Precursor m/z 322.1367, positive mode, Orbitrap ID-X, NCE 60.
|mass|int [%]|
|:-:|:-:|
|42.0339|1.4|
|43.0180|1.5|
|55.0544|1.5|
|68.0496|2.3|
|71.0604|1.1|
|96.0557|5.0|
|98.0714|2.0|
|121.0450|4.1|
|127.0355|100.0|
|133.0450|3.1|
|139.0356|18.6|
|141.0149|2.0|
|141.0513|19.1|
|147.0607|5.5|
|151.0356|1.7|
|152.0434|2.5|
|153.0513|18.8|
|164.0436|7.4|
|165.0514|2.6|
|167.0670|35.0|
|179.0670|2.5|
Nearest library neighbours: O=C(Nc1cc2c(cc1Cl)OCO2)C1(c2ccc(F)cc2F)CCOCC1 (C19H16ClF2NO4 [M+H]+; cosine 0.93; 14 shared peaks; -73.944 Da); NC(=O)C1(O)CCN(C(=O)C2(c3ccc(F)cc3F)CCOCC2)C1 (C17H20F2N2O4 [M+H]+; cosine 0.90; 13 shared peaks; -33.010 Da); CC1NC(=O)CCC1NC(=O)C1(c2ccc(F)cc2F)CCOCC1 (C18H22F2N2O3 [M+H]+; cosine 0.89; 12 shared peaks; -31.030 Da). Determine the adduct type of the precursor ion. [M+H]+. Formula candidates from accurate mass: C8H19ClF3N7O (+0.8 ppm), C10H23Cl2F2N5 (-1.4 ppm), C16H17F2N3O2 (+1.7 ppm), C13H18F3N3O3 (-1.9 ppm), C10H19N5O7 (+3.0 ppm); 19 CHNOPSFCl formulas within 5 ppm. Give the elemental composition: C16H17F2N3O2. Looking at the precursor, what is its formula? C16H18F2N3O2+. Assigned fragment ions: 167.0670 C10H9F2+, 164.0436 C10H6F2+, 153.0513 C9H7F2+, 147.0607 C10H8F+, 141.0513 C8H7F2+, 139.0356 C8H5F2+, 127.0355 C7H5F2+, 96.0557 C4H6N3+. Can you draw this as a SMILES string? N(C(=O)C1(c2ccc(F)cc2F)CCOCC1)c1cnn(C)c1.
